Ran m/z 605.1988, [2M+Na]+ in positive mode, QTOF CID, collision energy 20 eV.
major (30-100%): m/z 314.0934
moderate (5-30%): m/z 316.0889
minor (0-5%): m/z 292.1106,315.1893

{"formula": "C14H17N3O2S"}
